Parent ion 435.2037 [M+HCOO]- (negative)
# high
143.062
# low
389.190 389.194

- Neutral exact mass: 390.2056
- What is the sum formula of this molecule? C23H26N4O2
- Major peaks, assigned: 143.062 C9H7N2-
- What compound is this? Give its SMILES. O=C(CCc1cccnc1)NC1CC(Cn2ccnc2-c2ccccc2)CC1O
- MS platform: Bruker timsTOF Pro 2
- Which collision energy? 40 eV
- CCS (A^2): 206.1
